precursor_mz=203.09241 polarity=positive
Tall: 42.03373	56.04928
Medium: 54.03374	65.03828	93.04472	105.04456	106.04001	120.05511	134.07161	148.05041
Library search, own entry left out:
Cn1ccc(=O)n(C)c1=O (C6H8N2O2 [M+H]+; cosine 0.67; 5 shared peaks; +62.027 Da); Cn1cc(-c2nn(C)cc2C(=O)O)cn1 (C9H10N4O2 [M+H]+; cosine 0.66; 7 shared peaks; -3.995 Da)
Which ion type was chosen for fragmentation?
[M+H-H2O]+
Molecular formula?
C10H12N4O2
Elemental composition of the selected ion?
C10H11N4O+
Which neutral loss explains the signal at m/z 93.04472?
C5H6N2O
Connectivity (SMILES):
CCn1cc(-c2nn(C)cc2C(=O)O)cn1
So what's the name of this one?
3-(1-ethyl-1H-pyrazol-4-yl)-1-methyl-1H-pyrazole-4-carboxylic acid
Which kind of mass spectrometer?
Orbitrap ID-X
Energy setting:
NCE 60
